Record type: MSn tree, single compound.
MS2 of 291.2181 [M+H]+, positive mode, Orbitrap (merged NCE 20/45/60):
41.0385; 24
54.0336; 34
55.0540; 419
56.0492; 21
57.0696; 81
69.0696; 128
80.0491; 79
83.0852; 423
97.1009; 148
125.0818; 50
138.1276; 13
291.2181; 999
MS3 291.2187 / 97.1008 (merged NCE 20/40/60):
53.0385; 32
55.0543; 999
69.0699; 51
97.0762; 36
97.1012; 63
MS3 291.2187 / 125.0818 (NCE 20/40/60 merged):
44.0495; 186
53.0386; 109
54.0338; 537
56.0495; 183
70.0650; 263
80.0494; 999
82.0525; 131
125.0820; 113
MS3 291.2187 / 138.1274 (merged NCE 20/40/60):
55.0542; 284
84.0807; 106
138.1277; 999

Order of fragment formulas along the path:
C16H27N4O+, minus C9H14N4O gives C7H13+
C16H27N4O+, minus C11H18O gives C5H9N4+
C16H27N4O+, minus C7H11N3O gives C9H16N+
Neutral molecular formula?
C16H26N4O
Elucidated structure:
C(CC)(C(=O)N1CCn2nncc2C1)C1CCC(C)CC1
